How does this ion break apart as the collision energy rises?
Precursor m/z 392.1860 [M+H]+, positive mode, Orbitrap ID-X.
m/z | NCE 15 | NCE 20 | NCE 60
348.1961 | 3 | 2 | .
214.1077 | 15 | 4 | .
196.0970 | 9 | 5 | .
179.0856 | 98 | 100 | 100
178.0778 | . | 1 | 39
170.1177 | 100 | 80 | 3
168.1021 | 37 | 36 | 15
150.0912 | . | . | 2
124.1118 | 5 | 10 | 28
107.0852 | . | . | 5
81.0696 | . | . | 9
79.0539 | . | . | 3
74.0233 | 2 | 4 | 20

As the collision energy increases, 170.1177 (C9H16NO2+) gives way to 179.0856 (C14H11+) as the dominant ion.
{"fragments": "214.1077 C10H16NO4+; 179.0856 C14H11+; 178.0778 C14H10+; 170.1177 C9H16NO2+; 168.1021 C9H14NO2+; 124.1118 C8H14N+; 74.0233 C2H4NO2+", "formula": "C24H25NO4", "smiles": "c12ccccc1-c1ccccc1C2COC(=O)N1C(C(=O)O)CC2CCCCC21"}
